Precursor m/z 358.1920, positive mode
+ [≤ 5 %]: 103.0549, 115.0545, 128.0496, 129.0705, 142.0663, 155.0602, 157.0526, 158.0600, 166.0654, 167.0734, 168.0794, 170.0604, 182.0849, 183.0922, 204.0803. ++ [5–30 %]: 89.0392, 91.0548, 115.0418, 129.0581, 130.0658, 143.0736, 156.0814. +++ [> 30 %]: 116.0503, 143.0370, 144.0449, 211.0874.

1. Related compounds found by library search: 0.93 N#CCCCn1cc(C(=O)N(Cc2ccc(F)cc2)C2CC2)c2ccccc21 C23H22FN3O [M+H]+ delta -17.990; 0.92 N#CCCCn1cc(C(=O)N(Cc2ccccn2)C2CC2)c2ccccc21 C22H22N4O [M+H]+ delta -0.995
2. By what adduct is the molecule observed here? [M+H]+
3. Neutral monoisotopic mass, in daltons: 357.1841
4. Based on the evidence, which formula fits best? C23H23N3O
5. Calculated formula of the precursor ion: C23H24N3O+
6. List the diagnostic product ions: 130.0658 = indolylmethyl (quinolinium), 91.0548 = benzyl/tropylium
7. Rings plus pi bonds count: 14
8. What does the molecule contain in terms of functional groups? amide; nitrile; benzene ring; indole
9. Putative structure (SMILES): N#CCCCn1cc(C(=O)N(Cc2ccccc2)C2CC2)c2ccccc21
10. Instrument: Bruker timsTOF Pro 2
11. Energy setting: 60 eV
12. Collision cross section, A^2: 184.1
